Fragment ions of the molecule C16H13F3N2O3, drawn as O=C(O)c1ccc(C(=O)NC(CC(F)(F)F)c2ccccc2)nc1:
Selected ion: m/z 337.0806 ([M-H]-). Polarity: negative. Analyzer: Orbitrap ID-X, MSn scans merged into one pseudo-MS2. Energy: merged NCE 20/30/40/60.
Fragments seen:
41.9984;823(CNO-) 68.9955;339(CF3-) 101.0397;397(C8H5-) 121.0407;824(C6H5N2O-) 209.0719;297(C13H9N2O-) 233.0719;1000(C15H9N2O-) 253.0780;569(C15H10FN2O-) 293.0905;972(C15H12F3N2O-)
